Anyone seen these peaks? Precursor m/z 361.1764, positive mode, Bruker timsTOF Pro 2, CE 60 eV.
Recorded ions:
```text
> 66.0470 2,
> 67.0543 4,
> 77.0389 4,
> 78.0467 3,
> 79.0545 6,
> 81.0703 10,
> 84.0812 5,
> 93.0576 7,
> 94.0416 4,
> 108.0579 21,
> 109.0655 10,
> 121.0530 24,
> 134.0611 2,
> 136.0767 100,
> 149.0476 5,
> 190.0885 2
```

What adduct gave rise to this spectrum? [M+H]+
Assigned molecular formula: C19H24N2O5
Functional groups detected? carboxylic acid, amide, lactam, methoxy, benzene ring
Structure, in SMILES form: COc1ccc(N2CC(C(=O)NC3(CC(=O)O)CCCC3)CC2=O)cc1
Substance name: 2-{1-[1-(4-methoxyphenyl)-5-oxopyrrolidine-3-amido]cyclopentyl}acetic acid
